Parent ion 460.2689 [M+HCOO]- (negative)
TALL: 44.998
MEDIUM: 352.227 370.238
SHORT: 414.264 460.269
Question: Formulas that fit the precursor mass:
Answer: C15H39Cl2N9 (+0.4 ppm), C23H39F2NOS (-3.2 ppm), C25H37NO4 (-3.8 ppm), C18H37ClF3N5 (+4.2 ppm); 19 CHNOPSFCl formulas within 5 ppm
Question: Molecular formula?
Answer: C25H37NO4
Question: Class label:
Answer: Fatty Acyls / Eicosanoids
Question: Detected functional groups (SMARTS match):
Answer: amide, alcohol, benzene ring
Question: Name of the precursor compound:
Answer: Bimatoprost
Question: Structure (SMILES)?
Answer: C1(CC=CCCCC(=O)NCC)C(O)CC(O)C1C=CC(O)CCc1ccccc1
Question: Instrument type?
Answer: Orbitrap ID-X
Question: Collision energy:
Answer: NCE 15/20/60 merged
